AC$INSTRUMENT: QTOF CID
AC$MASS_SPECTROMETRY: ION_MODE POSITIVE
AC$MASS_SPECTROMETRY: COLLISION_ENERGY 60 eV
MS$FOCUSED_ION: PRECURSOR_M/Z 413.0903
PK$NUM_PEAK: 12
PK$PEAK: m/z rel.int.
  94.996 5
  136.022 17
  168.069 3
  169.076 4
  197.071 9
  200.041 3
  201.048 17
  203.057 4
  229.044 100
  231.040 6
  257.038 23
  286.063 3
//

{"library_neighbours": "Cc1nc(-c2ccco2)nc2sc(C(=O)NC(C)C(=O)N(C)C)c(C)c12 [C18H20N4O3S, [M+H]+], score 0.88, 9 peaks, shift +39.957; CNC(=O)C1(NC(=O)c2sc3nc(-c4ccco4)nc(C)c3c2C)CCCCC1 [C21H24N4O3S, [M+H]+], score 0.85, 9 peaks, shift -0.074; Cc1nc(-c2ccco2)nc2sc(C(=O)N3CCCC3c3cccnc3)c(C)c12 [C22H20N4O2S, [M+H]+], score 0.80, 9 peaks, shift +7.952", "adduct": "[M+H]+", "neutral_mass": "412.0817", "formula": "C17H15F3N4O3S", "fragments": "257.038 C13H9N2O2S+, 229.044 C12H9N2OS+", "groups": "amide, furan, thiophene, pyrimidine, trifluoromethyl", "smiles": "Cc1nc(-c2ccco2)nc2sc(C(=O)NCC(=O)NCC(F)(F)F)c(C)c12"}
